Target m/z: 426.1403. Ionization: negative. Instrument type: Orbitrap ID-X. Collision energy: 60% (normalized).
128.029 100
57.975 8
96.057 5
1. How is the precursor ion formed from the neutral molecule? [M-H]-
2. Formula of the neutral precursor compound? C21H22FN5O2S
3. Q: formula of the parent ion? C21H21FN5O2S-
4. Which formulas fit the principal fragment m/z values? 128.029 C4H6N3S-
5. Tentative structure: CCc1nc2sc(C(c3ccco3)N3CCN(c4ccccc4F)CC3)c(O)n2n1
